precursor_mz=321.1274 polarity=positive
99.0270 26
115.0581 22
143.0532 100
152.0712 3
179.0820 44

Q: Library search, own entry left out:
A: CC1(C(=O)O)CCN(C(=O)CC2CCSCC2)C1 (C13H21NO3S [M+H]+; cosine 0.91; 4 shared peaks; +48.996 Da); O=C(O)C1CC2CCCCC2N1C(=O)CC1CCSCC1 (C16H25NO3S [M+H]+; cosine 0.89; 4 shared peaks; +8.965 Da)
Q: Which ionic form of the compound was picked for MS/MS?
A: [M+H]+
Q: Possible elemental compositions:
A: C8H22ClFN6O2S (+1.2 ppm), C16H20N2O3S (+2.1 ppm), C21H17FO2 (-3.5 ppm), C10H21N6O2PS (+5.3 ppm), C9H21FN2O9 (-9.3 ppm); 55 CHNOPSFCl formulas within 10 ppm
Q: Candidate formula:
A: C16H20N2O3S
Q: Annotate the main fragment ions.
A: 179.0820 C9H11N2O2+, 115.0581 C6H11S+, 99.0270 C5H7S+
Q: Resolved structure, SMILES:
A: COc1ccc(-c2noc(CC3CCSCC3)n2)c(OC)c1
Q: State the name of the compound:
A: 3-(2,4-dimethoxyphenyl)-5-[(thian-4-yl)methyl]-1,2,4-oxadiazole
Q: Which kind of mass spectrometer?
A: Bruker timsTOF Pro 2
Q: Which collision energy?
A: 20 eV
Q: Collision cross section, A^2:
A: 177.5
